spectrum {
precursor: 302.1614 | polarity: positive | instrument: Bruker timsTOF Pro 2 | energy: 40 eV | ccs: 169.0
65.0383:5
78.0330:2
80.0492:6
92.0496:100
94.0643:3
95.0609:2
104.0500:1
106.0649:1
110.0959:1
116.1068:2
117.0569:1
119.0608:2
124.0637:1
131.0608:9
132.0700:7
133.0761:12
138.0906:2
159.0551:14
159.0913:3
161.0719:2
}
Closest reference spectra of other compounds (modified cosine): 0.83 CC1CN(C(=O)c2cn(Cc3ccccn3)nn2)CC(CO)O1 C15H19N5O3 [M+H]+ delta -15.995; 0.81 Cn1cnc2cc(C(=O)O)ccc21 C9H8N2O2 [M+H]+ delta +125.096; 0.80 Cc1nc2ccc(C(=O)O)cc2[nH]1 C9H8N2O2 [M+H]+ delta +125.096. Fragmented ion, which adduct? [M+H]+. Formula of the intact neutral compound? C15H19N5O2. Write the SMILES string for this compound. CC1CCOCCN1C(=O)c1cn(Cc2ccccn2)nn1. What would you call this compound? 5-methyl-4-{1-[(pyridin-2-yl)methyl]-1H-1,2,3-triazole-4-carbonyl}-1,4-oxazepane.
